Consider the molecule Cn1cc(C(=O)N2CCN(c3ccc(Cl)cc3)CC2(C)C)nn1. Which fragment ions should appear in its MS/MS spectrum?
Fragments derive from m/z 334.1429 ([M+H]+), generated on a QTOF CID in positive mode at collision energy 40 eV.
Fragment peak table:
big peaks (over 30%): [82.0289 [C4H4NO+]]
mid-size peaks (5 to 30%): [125.0716, 140.0268 [C7H7ClN+], 153.0344, 153.0779 [C6H9N4O+]]
small peaks (up to 5%): [98.0603 [C5H8NO+], 110.0479, 152.0270 [C8H7ClN+]]
